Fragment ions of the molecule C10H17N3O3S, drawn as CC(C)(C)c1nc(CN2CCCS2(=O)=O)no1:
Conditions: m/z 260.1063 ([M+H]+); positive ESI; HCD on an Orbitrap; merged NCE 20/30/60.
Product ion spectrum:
strong (>30%): 134.027 [C4H8NO2S+]
medium (5-30%): 260.106 [C10H18N3O3S+] 70.065 [C4H8N+] 57.070 [C4H9+] 42.034 [C2H4N+]
weak (<5%): 176.049 [C5H10N3O2S+]
